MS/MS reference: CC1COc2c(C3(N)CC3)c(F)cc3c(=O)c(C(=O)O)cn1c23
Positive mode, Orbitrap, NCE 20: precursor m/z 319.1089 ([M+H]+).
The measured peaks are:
m/z 319.110 → 100 C16H16FN2O4+, 302.083 → 66 C16H13FNO4+, 258.093 → 37 C15H13FNO2+, 284.073 → 12 C16H11FNO3+, 301.100 → 9 C16H14FN2O3+, 299.104 → 8 C16H15N2O4+, 91.054 → 3
